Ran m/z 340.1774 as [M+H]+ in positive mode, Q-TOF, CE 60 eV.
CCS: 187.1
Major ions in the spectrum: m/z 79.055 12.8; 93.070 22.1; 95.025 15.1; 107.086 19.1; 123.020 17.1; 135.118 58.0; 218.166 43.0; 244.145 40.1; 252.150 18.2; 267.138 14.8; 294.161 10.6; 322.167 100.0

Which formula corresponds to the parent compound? C18H21N5O2. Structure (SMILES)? O=C(Nc1cc(C23CC4CC(CC(C4)C2)C3)[nH]n1)c1ccc(=O)[nH]n1.
